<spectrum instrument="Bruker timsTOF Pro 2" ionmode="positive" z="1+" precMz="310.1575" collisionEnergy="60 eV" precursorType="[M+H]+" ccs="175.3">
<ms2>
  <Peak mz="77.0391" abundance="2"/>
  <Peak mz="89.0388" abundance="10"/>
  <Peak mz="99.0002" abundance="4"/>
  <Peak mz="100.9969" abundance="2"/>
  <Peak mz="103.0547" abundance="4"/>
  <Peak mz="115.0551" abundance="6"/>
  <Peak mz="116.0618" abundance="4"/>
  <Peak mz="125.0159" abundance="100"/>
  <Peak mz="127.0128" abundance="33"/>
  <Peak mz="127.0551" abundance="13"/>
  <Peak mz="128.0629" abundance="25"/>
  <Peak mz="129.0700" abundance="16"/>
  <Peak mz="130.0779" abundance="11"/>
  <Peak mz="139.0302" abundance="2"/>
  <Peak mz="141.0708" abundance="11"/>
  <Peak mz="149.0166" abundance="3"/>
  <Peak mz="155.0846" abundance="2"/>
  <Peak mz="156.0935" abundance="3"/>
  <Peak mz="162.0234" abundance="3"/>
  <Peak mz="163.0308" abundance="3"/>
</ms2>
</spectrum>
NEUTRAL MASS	309.1496
PRECURSOR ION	C17H25ClNO2+
FRAGMENTS	141.0708 C11H9+; 130.0779 C10H10+; 129.0700 C10H9+; 128.0629 C10H8+; 127.0551 C10H7+; 125.0159 C7H6Cl+; 115.0551 C9H7+; 89.0388 C7H5+
DIAGNOSTIC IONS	125.0159 = chlorobenzyl
FORMULA	C17H24ClNO2
RDBE	6
GROUPS	amide; benzene ring; aryl chloride
SMILES	CC(C)CC(=O)NCC1(c2ccc(Cl)cc2)CCOCC1
